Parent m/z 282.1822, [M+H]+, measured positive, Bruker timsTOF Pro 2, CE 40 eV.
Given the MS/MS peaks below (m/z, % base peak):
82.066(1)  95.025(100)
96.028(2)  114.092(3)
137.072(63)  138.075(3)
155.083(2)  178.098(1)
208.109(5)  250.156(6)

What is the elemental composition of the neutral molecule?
C14H23N3O3
Which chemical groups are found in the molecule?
amide; methoxy; pyrrolidine; imidazole
Resolved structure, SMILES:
C1C(OC)CN(C(=O)c2cn(C(C)C)cn2)C1COC
Which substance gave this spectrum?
4-[(2S,4S)-4-methoxy-2-(methoxymethyl)pyrrolidine-1-carbonyl]-1-(propan-2-yl)-1H-imidazole
